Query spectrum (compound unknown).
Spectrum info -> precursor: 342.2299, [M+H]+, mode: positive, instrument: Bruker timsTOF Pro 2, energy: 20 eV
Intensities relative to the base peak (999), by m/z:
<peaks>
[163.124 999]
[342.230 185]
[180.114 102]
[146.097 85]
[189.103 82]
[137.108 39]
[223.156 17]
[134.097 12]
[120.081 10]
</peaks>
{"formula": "C19H27N5O", "smiles": "Cc1nn(C)c(C)c1CCNC(=O)N1CCN(C)c2ccccc2C1"}
